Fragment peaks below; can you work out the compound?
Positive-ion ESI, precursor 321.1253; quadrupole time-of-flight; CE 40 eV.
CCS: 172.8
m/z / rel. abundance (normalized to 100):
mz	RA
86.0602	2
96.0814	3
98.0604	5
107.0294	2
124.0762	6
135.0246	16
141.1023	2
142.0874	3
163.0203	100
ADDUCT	[M+H]+
NEUTRAL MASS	320.1172
PRECURSOR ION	C16H18FN2O4+
FORMULA	C16H17FN2O4
SMILES	O=C(NCC(O)CN1CCCC1=O)c1ccc(F)c2occc12
NAME	7-fluoro-N-[2-hydroxy-3-(2-oxopyrrolidin-1-yl)propyl]-1-benzofuran-4-carboxamide
